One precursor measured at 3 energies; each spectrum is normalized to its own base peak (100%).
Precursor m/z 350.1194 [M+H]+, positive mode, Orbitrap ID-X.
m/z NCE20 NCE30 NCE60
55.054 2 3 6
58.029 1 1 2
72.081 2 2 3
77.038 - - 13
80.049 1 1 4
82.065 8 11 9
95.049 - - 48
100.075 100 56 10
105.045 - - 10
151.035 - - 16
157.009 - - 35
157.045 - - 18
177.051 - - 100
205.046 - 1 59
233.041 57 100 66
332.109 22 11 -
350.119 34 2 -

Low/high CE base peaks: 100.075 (C5H10NO+) / 177.051 (C11H7F2+).
1. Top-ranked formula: C18H17F2NO4
2. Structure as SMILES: O=C(c1cc(F)c(Oc2ccccc2)c(F)c1)N1CC(O)CC1CO
